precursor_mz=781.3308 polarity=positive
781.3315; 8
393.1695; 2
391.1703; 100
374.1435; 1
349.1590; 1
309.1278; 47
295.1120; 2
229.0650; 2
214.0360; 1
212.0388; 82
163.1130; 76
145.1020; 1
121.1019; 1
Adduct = [2M+H]+
Formula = C20H26N2O4S
Precursor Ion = C40H53N4O8S2+
Smiles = Cc1ccc(C2CCCCCN2C(=O)c2cc(S(N)(=O)=O)cc(C)c2C)o1
Name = 3,4-dimethyl-5-[2-(5-methylfuran-2-yl)azepane-1-carbonyl]benzene-1-sulfonamide
Instrument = Bruker timsTOF Pro 2
Collision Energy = stepped 20/40/60 eV
Ccs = 265.2
